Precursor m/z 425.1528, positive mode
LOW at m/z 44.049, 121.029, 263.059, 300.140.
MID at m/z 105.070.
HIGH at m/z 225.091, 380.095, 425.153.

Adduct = [M+H]+
Formula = C23H24N2O4S
Smiles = CN(C)S(=O)(=O)c1ccc(NC(=O)c2ccc(OCCc3ccccc3)cc2)cc1
Instrument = Orbitrap ID-X
Collision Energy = NCE 20
